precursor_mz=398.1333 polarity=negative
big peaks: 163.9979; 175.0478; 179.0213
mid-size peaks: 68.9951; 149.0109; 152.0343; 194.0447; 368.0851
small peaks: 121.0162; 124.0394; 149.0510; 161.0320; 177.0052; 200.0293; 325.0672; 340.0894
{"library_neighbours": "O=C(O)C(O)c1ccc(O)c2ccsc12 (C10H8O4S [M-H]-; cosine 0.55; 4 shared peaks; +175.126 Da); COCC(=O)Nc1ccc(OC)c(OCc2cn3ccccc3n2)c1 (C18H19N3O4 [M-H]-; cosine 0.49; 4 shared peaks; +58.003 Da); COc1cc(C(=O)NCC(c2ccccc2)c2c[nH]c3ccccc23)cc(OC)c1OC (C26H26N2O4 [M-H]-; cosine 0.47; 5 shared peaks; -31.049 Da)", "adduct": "[M-H]-", "candidate_formulas": "C18H20F3N3O4 (0.0 ppm), C10H22ClF4N7O3 (-0.8 ppm), C13H21ClF3N7O2 (+2.1 ppm); 68 CHNOPSFCl formulas within 5 ppm", "formula": "C18H20F3N3O4", "rdbe": "9", "smiles": "c12c(C(F)(F)F)nn(CC(=O)Nc3cc(OC)c(OC)c(OC)c3)c1CCC2", "instrument": "Orbitrap ID-X", "collision_energy": "60% (normalized)"}
